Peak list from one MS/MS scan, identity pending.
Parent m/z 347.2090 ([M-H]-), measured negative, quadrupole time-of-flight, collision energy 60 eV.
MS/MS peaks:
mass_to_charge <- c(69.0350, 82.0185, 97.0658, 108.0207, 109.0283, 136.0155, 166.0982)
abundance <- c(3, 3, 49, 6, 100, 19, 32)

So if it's [M-H]-, the molecule itself is 347.2090 + 1.0073 = 348.2163 Da.
20 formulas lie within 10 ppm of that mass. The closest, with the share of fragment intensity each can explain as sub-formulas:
C18H28N4O3 +0.4 ppm, 100%
C16H33N2O4P -4.4 ppm, 100%
C14H24N10O +8.1 ppm, 100%
Both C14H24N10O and C18H28N4O3 rationalize the MS/MS pattern to the same extent, and the correct formula is C18H28N4O3 (+0.4 ppm, RDBE 7).
Observed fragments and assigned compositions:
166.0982 C8H12N3O-, loss of C10H15NO2
136.0155 C5H2N3O2-, loss of C13H25NO
109.0283 C6H5O2-, loss of C12H22N4O
108.0207 C4H2N3O-, loss of C14H25NO2
97.0658 C6H9O-, loss of C12H18N4O2
69.0350 C4H5O-, loss of C14H22N4O2
Assigned: 4-cyclobutyl-4-hydroxy-N-[6-(2-methylpropoxy)pyrimidin-4-yl]piperidine-1-carboxamide / C18H28N4O3 / CC(C)COc1cc(NC(=O)N2CCC(O)(C3CCC3)CC2)ncn1
